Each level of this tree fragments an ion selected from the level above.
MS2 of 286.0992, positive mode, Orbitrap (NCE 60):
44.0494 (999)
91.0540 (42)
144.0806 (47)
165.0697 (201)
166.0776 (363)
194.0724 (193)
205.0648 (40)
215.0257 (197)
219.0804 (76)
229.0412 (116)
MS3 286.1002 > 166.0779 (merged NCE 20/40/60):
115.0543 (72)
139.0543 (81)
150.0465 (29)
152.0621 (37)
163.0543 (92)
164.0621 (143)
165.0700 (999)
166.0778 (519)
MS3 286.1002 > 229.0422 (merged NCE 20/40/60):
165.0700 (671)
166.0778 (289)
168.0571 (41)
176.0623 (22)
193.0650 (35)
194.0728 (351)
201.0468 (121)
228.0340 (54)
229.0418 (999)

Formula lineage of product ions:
C17H17ClNO+ -(C4H7ClNO)-> C13H10+
C17H17ClNO+ -(C3H7N)-> C14H10ClO+
{"adduct": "[M+H]+", "formula": "C17H16ClNO", "name": "Asenapine", "smiles": "CN1CC2c3ccccc3Oc3ccc(Cl)cc3C2C1"}
